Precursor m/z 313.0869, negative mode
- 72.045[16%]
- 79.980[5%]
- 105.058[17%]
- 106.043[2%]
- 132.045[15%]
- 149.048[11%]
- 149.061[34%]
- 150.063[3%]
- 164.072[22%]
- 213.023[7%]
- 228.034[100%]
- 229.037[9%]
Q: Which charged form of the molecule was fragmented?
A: [M-H]-
Q: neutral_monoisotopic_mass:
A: 314.0936
Q: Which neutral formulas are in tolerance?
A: C13H18N2O5S (+1.7 ppm), C11H20FO7P (+3.5 ppm), C14H19FN2OS2 (+6.0 ppm), C19H13F3O (+7.4 ppm), C15H16F2O5 (-7.7 ppm); 63 CHNOPSFCl formulas within 10 ppm
Q: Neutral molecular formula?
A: C13H18N2O5S
Q: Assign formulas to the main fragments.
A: 228.034 C9H10NO4S-; 213.023 C9H9O4S-; 149.061 C9H9O2-; 79.980 H2NO2S-; 72.045 C3H6NO-
Q: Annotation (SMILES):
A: N(CCC(=O)NC)S(=O)(=O)c1cccc(C(=O)OC)c1C
Q: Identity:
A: methyl 2-methyl-3-{[2-(methylcarbamoyl)ethyl]sulfamoyl}benzoate
Q: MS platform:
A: Bruker timsTOF Pro 2
Q: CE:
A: 40 eV
Q: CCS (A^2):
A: 173.7
